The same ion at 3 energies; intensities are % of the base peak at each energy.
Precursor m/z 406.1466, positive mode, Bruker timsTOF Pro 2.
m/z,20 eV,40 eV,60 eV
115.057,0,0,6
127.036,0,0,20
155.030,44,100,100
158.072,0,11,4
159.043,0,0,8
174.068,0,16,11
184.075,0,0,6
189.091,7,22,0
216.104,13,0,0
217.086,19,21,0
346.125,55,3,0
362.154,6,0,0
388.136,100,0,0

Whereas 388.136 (C21H20F2NO4+) is the most intense fragment under gentle conditions, 155.030 (C8H5F2O+) prevails under harsh ones.
How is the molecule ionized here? [M+H]+
Molecular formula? C21H21F2NO5
Assigned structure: COc1cc2c(cc1OC)C(CC(=O)O)N(C(=O)c1cc(F)c(C)cc1F)CC2
What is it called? 2-[2-(2,5-difluoro-4-methylbenzoyl)-6,7-dimethoxy-1,2,3,4-tetrahydroisoquinolin-1-yl]acetic acid
